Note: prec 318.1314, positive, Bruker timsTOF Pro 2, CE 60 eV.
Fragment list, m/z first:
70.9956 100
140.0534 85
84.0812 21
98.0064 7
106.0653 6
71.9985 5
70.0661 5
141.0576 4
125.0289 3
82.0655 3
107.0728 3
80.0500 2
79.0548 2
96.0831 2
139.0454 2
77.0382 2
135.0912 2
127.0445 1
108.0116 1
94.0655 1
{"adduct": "[M+H]+", "formula": "C13H23N3O2S2", "smiles": "CC(C)c1nc(CNC2CCN(S(C)(=O)=O)CC2)cs1"}
